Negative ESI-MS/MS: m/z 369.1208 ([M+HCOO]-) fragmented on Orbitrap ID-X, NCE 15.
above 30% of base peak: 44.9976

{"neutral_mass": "324.1222", "formula": "C17H16N4O3", "groups": "amide; benzene ring; furan", "smiles": "C(=O)(c1ccoc1)N1CC(n2cc(COc3ccccc3)nn2)C1"}
